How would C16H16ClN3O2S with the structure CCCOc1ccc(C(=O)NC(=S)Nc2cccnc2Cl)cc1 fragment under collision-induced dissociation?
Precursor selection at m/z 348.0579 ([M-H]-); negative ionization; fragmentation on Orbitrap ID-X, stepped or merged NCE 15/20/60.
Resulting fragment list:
41.998:23[CNO-] 149.005:10[C6H3N3S-] 178.086:100 312.080:19[C16H14N3O2S-]
